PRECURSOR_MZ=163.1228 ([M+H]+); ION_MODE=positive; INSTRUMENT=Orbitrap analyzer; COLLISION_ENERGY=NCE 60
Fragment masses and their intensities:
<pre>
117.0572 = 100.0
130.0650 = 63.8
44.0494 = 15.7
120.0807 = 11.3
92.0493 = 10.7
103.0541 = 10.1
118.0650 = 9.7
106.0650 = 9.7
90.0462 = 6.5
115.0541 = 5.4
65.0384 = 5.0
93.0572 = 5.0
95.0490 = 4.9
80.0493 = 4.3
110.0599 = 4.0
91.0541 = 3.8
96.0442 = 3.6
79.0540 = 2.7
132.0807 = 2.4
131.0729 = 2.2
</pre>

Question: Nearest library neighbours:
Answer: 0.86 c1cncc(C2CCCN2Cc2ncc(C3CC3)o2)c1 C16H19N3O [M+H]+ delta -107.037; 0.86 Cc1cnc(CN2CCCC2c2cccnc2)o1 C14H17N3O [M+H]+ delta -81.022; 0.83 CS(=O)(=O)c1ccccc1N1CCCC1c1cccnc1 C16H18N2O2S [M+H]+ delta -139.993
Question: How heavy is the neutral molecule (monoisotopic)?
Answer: 162.1157
Question: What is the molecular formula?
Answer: C10H14N2
Question: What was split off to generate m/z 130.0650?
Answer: CH7N
Question: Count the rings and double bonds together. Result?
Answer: 5
Question: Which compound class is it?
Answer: Organoheterocyclic compounds > Pyridines and derivatives
Question: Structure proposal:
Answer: CNCCC=Cc1cccnc1
Question: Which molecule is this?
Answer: Metanicotine
Question: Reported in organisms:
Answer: Duboisia hopwoodii
